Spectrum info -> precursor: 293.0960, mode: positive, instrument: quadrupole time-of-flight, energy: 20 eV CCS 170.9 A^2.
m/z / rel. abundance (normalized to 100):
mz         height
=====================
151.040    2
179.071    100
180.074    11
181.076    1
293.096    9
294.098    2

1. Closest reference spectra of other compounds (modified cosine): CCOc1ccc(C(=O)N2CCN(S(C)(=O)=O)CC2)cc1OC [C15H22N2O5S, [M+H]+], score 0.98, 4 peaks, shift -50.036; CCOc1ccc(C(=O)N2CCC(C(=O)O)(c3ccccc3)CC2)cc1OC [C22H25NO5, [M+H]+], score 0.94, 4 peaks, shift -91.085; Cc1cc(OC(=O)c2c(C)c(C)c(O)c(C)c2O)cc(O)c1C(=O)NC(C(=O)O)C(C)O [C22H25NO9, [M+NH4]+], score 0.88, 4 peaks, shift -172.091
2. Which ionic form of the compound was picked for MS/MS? [M+H]+
3. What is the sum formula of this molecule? C14H16N2O3S
4. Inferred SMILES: c1(C)csc(NC(=O)c2ccc(OC)c(OCC)c2)n1
